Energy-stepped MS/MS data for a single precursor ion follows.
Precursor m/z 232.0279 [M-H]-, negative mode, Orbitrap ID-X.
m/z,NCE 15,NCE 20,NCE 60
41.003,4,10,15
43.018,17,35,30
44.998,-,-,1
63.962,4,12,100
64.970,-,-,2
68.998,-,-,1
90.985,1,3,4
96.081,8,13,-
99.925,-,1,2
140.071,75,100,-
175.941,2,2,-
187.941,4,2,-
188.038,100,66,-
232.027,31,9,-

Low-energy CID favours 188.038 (C7H10NO3S-), whereas high-energy CID favours 63.962 (O2S-).
Q: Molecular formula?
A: C8H11NO5S
Q: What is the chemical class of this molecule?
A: Organic acids and derivatives > Carboxylic acids and derivatives > Amino acids, peptides, and analogues
Q: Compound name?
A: Sulbactam
Q: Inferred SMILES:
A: CC1(C)C(C(=O)O)N2C(=O)CC2S1(=O)=O
